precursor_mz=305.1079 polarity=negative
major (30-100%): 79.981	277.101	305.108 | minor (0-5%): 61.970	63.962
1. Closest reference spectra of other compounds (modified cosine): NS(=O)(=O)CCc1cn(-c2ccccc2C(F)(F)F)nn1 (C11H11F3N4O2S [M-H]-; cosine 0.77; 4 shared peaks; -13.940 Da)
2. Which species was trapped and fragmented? [M-H]-
3. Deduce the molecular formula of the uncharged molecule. C14H18N4O2S
4. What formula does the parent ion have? C14H17N4O2S-
5. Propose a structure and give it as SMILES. NS(=O)(=O)CCc1cn(-c2cccc3c2CCCC3)nn1
6. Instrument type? Orbitrap ID-X
7. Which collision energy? 15% (normalized)
